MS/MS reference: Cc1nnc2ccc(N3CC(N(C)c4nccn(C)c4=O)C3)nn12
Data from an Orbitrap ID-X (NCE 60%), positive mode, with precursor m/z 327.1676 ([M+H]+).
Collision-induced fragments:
strong (>30%): 164.082
medium (5-30%): 162.077 178.097 80.049 188.093 135.066
weak (<5%): 57.044 118.052 119.060
